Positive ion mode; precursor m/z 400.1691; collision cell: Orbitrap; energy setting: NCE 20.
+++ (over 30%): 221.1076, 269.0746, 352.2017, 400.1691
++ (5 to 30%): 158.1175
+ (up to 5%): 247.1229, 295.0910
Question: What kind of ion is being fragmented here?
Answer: [M+H]+
Question: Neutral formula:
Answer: C21H25N3O3S
Question: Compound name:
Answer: Quetiapine Sulfoxide
Question: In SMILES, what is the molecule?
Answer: C1CN(CCOCCO)CCN1C1=Nc2ccccc2[S+]([O-])c2ccccc21
